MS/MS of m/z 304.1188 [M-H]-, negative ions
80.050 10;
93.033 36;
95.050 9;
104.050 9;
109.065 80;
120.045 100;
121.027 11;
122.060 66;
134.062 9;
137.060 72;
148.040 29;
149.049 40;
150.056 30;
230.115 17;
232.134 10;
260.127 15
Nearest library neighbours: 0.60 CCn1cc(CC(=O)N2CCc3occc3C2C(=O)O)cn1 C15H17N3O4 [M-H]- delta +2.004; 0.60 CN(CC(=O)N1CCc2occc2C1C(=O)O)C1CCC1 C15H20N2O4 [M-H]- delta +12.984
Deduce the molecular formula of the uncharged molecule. C16H19NO5
How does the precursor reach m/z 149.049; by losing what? C8H11O3
Elucidated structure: O=C(O)C1c2ccoc2CCN1C(=O)C1OCC2CCCC21
Instrument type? Bruker timsTOF Pro 2
Energy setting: 40 eV
Collision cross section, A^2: 180.8
